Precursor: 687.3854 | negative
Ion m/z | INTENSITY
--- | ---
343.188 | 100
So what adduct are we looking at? [2M-H]-. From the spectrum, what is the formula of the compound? C17H24N6O2. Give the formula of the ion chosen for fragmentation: C34H47N12O4-. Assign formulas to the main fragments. 343.188 C17H23N6O2-. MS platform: Bruker timsTOF Pro 2. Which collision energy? 20 eV. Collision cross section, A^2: 260.3.
